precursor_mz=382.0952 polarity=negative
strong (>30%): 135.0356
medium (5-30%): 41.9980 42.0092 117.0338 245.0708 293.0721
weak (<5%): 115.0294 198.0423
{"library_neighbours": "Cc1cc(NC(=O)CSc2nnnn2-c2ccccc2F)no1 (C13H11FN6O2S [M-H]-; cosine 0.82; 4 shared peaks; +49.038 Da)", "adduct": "[M+HCOO]-", "candidate_formulas": "C9H22ClFN3O5P (+0.1 ppm), C11H19F4NO4S (-0.3 ppm), C17H12FN5O2 (-1.5 ppm), C20H19NS2 (+3.3 ppm), C16H19NO5S (-4.1 ppm); 38 CHNOPSFCl formulas within 5 ppm", "formula": "C17H12FN5O2", "rdbe": "14", "groups": "amide; benzene ring; furan; aryl fluoride", "smiles": "O=C(NCc1nnnn1-c1ccc(F)cc1)c1cc2ccccc2o1", "instrument": "Orbitrap ID-X", "collision_energy": "NCE 60%"}
